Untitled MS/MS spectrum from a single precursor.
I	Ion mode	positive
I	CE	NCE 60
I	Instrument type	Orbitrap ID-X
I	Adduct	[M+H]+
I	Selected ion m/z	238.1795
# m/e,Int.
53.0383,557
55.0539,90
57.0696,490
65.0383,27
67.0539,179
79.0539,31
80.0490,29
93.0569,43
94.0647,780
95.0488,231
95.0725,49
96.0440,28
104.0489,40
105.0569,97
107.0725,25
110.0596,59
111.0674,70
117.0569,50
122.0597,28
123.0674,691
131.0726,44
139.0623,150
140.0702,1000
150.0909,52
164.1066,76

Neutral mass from [M+H]+: 238.1795 - 1.0073 = 237.1722 Da.
3 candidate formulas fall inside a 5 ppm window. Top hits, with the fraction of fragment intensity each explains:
C9H24ClN5 +0.8 ppm, 12%
C14H23NO2 -2.8 ppm, 97%
C7H20FN7O +3.7 ppm, 34%
A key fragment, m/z 140.0702, matches C7H10NO2+ derived from C14H23NO2 and has no counterpart in C7H20FN7O.
The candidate C14H23NO2 wins on explained fragment intensity; error -2.8 ppm, RDBE 4.
Working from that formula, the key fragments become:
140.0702 C7H10NO2+, loss of C7H14
123.0674 C7H9NO+, loss of C7H15O
94.0647 C6H8N+, loss of C8H16O2
57.0696 C4H9+, loss of C10H15NO2; butyl cation
53.0383 C4H5+, loss of C10H19NO2
Matched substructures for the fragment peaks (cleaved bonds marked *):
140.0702 *Cc1cc(C)cc(=O)n1O
123.0674 *Cc1cc(C)cc(=O)n1*
57.0696 *C(C)(C)C
Q: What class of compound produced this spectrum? Pyridines and derivatives / Hydropyridines
Top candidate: Piroctone, C14H23NO2, SMILES Cc1cc(CC(C)CC(C)(C)C)n(O)c(=O)c1
